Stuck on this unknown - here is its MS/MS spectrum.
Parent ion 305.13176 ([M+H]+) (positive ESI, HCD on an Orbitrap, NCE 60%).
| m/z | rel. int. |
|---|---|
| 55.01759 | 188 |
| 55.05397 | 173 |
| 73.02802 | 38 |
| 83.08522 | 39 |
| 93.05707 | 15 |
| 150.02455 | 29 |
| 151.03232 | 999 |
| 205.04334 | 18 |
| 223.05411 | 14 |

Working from [M+H]+: M = 305.13176 - 1.0073 = 304.1245 Da.
Mass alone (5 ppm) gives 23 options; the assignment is C16H20N2O2S, error -0.2 ppm, RDBE 8.
Diagnostic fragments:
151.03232 C7H7N2S+, loss of C9H14O2
83.08522 C6H11+, loss of C10H10N2O2S
73.02802 C3H5O2+, loss of C13H16N2S
55.05397 C4H7+, loss of C12H14N2O2S
55.01759 C3H3O+, loss of C13H18N2OS
The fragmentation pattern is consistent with O=C(O)CCSc1nc2ccccc2n1C1CCCCC1, formula C16H20N2O2S.
